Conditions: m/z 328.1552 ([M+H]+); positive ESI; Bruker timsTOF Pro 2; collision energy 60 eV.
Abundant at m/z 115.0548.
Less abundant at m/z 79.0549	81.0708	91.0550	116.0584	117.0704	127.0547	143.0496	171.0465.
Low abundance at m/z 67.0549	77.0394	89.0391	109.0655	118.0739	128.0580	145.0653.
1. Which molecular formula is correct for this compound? C19H21NO4
2. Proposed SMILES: COC(=O)CC1(NC(=O)c2cccc(-c3ccoc3)c2)CCCC1
